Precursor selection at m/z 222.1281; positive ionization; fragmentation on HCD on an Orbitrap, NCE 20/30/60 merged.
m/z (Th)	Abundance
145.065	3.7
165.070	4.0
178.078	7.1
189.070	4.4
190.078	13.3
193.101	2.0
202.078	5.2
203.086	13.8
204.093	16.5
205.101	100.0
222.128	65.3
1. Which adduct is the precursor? [M+H]+
2. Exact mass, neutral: 221.1204
3. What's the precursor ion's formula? C16H16N+
4. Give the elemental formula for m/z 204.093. C16H12+
5. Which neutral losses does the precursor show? H3N (ammonia) to 205.101
6. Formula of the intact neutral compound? C16H15N
7. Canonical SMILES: CC12NC(Cc3ccccc31)c1ccccc12
